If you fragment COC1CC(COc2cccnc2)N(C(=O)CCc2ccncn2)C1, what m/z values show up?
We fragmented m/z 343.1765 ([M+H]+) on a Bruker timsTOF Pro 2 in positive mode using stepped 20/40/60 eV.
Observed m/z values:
80.050 2
82.066 3
107.061 27
119.061 3
135.056 22
168.103 3
248.140 100
